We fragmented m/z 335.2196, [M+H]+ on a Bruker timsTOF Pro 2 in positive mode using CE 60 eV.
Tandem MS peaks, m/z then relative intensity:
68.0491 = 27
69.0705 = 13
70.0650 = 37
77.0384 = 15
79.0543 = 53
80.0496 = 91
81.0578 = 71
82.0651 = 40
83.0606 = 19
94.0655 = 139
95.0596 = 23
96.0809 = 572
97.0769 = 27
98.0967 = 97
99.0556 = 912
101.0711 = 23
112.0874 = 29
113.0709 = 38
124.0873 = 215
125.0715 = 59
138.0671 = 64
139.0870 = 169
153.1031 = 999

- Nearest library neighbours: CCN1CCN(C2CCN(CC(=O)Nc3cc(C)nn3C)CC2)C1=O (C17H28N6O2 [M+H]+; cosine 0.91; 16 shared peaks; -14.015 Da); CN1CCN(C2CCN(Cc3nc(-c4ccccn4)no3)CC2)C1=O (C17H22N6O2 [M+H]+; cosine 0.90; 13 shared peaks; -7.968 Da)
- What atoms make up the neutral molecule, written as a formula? C16H26N6O2
- Substructures: amide; tertiary amine; urea; piperidine; pyrazole
- Predicted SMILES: Cc1cc(NC(=O)CN2CCC(N3CCN(C)C3=O)CC2)n(C)n1
